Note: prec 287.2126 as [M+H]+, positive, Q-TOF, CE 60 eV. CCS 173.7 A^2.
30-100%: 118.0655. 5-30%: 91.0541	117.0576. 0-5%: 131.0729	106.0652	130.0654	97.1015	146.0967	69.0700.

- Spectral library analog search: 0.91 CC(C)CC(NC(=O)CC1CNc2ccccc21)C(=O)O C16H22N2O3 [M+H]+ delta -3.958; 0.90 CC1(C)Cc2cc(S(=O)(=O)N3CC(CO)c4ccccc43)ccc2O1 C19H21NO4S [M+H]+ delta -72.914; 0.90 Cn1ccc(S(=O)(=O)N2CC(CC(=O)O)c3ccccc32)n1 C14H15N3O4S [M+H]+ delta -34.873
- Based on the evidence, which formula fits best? C18H26N2O
- Interpreted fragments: 131.0729 C9H9N+, 130.0654 C9H8N+, 118.0655 C8H8N+, 117.0576 C8H7N+, 106.0652 C7H8N+, 91.0541 C7H7+
- Class-specific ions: 91.0541 = benzyl/tropylium
- Best-matching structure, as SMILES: O=C(CC1CCCCC1)NCCC1CNc2ccccc21
- State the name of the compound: 2-cyclohexyl-N-[2-(2,3-dihydro-1H-indol-3-yl)ethyl]acetamide
